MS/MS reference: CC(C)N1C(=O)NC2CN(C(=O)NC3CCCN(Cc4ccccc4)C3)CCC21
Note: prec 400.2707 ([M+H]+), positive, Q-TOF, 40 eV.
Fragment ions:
dominant (over 30%): 91.0551 [C7H7+]; 217.1344 [C13H17N2O+]
intermediate (5 to 30%): 174.1285 [C12H16N+]
minor (up to 5%): 125.0718 [C6H9N2O+]; 184.1449 [C9H18N3O+]
Collision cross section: 191.8
